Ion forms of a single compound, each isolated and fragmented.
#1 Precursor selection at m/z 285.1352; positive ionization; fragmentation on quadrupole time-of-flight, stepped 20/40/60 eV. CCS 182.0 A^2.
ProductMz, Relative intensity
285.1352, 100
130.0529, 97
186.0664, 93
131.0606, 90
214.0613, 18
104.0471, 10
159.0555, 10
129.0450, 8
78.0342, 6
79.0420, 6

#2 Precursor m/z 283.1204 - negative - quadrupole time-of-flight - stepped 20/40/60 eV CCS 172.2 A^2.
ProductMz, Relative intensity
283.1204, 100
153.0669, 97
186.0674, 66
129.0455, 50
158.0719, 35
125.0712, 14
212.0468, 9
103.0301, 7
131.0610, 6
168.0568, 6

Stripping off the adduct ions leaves 284.1279 from 285.1352 as [M+H]+, 284.1277 from 283.1204 as [M-H]-.
formula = C15H16N4O2
fragments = from the [M-H]- precursor, 186.0674 C10H8N3O-; 158.0719 C9H8N3-; 153.0669 C7H9N2O2-; 129.0455 C8H5N2-; 125.0712 C6H9N2O-
smiles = O=C(CNC(=O)c1ccc2cnccc2n1)NCC1CC1
